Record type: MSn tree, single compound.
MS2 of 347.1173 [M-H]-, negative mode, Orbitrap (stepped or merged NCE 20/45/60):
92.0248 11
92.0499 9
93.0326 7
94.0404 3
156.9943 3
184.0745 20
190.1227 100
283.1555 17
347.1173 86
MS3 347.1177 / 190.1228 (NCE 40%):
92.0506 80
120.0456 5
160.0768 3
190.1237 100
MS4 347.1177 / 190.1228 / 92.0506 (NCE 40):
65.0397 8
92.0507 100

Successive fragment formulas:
C16H19N4O3S-, minus C4H3N3O2S gives C12H16NO-, minus C6H10O gives C6H6N-
{"formula": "C16H20N4O3S", "name": "2,2-dimethyl-N-[4-(pyrimidin-2-ylsulfamoyl)phenyl]butanamide", "smiles": "CCC(C)(C)C(=O)Nc1ccc(S(=O)(=O)Nc2ncccn2)cc1"}
